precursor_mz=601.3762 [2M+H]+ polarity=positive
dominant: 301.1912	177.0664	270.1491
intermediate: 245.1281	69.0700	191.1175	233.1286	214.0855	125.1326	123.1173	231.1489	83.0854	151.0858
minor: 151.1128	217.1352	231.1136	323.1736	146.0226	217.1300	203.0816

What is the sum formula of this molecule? C18H24N2O2. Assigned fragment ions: 301.1912 C18H25N2O2+; 270.1491 C17H20NO2+; 177.0664 C9H9N2O2+. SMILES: CNC(=O)c1cccc(NC(=O)C2C(C=C(C)C)C2(C)C)c1. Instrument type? Bruker timsTOF Pro 2. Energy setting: 40 eV. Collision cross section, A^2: 251.8.
